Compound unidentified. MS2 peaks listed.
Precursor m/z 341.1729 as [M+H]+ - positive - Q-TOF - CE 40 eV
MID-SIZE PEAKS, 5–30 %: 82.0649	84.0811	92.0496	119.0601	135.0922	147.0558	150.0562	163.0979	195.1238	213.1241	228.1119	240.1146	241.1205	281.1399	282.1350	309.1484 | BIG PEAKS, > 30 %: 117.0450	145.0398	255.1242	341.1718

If [M+H]+ is correct, the neutral compound is 341.1729 - 1.0073 = 340.1656 Da.
A 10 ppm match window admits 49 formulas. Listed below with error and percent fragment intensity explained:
C14H21FN6O3 -0.9 ppm, 83%
C15H25N4O3P -2.4 ppm, 83%
C17H20N6O2 +2.5 ppm, 100%
C12H21ClN10 +5.0 ppm, 84%
C12H18F2N10 -8.2 ppm, 89%
The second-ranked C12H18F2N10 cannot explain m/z 309.1484, whereas C17H20N6O2 assigns it as C16H17N6O+.
Chosen: C17H20N6O2. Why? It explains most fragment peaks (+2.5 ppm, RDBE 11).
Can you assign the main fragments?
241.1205 C12H13N6+, loss of C5H8O2
228.1119 C13H14N3O+, loss of C4H7N3O
195.1238 C9H15N4O+, loss of C8H6N2O
147.0558 C8H7N2O+, loss of C9H14N4O
145.0398 C8H5N2O+, loss of C9H16N4O
135.0922 C8H11N2+, loss of C9H10N4O2
117.0450 C7H5N2+, loss of C10H16N4O2
Annotated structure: 1-{imidazo[1,5-a]pyridine-6-carbonyl}-2-[3-(methoxymethyl)-1H-1,2,4-triazol-5-yl]piperidine (C17H20N6O2), COCc1n[nH]c(C2CCCCN2C(=O)c2ccc3cncn3c2)n1
